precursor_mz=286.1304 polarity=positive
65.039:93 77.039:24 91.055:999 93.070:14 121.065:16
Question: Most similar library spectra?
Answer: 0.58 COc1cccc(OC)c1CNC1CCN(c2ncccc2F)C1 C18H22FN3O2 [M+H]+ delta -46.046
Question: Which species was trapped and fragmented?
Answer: [M+H]+
Question: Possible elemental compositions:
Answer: C14H15N5O2 (+1.9 ppm), C10H21ClFN3O3 (-8.5 ppm), C11H19N5O2S (-9.9 ppm); 21 CHNOPSFCl formulas within 10 ppm
Question: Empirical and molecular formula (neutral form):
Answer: C14H15N5O2
Question: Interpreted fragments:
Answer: 91.055 C7H7+, 65.039 C5H5+
Question: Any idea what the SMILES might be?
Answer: COc1ccccc1CN(C)c1nc(=O)c2cn[nH]c2[nH]1
Question: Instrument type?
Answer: Bruker timsTOF Pro 2
Question: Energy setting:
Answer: 60 eV
Question: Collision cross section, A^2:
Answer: 162.8
